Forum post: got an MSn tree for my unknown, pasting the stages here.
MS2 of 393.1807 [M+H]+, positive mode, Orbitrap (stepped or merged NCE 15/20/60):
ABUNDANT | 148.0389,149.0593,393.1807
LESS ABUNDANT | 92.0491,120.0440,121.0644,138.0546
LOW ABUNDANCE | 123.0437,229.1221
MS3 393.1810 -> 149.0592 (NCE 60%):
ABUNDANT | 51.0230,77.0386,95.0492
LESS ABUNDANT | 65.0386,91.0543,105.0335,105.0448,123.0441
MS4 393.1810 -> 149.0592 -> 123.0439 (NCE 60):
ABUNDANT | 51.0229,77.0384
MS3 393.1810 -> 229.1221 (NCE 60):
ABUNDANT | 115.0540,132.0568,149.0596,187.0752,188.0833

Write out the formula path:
C23H25N2O4+ -(C14H16N2O2)-> C9H9O2+ -(C2H2)-> C7H7O2+
C23H25N2O4+ -(C8H8N2O2)-> C15H17O2+
Molecular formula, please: C23H24N2O4. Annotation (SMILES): NC(=O)c1cccc(C(=O)N2Cc3cc4c(cc3C3(CCCC3)C2)OCCO4)c1. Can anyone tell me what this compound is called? 3-({3,6,7,8-tetrahydro-2H-spiro[[1,4]dioxino[2,3-g]isoquinoline-9,1'-cyclopentan]-7-yl}carbonyl)benzamide.
